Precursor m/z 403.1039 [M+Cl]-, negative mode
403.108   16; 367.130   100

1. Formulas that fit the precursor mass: C18H19F3N2O3 (-0.8 ppm), C12H20F3N6O2P (+2.0 ppm), C15H26ClFN2O3S (+2.3 ppm), C11H16F4N8O2 (+3.4 ppm); 49 CHNOPSFCl formulas within 5 ppm
2. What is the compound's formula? C18H19F3N2O3
3. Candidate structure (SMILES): n1(CCOC)cc(C(=O)NC(C)c2cccc(C(F)(F)F)c2)ccc1=O
4. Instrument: Orbitrap ID-X
5. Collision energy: NCE 20
